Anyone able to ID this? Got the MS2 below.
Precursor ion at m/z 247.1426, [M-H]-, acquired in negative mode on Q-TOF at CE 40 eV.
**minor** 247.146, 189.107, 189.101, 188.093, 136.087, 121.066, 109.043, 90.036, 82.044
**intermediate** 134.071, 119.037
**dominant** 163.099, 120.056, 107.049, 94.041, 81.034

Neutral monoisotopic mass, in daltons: 248.1498
Precursor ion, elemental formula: C10H15N8-
Propose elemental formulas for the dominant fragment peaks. 163.099 C8H11N4-; 107.049 C5H5N3-; 94.041 C4H4N3-
m/z 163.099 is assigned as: C8H11N4-
Loss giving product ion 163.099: C2H4N4
Molecular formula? C10H16N8
IHD? 7
Functional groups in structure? tertiary amine; piperidine
Proposed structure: Cn1nnnc1CN1CCCCC1c1nc[nH]n1
